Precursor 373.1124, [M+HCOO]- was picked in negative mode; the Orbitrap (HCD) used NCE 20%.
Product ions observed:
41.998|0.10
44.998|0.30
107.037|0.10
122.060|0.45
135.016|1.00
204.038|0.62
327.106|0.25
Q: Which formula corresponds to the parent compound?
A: C14H15F3N4O2
Q: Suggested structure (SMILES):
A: COc1cccc(NC(=O)NCCn2ccc(C(F)(F)F)n2)c1
